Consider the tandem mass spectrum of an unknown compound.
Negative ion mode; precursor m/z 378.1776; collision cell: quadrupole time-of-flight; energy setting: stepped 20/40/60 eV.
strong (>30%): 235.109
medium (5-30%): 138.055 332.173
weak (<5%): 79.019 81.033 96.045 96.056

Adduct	[M+HCOO]-
Neutral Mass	333.1801
Precursor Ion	C17H24N5O5-
Fragments	332.173 C16H22N5O3-; 235.109 C12H15N2O3-; 138.055 C7H8NO2-
Neutral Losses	CH2O2 (formic acid from the adduct) to 332.173
Formula	C16H23N5O3
Rdbe	8
Groups	amide, alcohol, tertiary amine, piperidine, furan
Smiles	c1nnc(CC2(O)CCCN(CC(=O)NCc3ccco3)C2)n1C
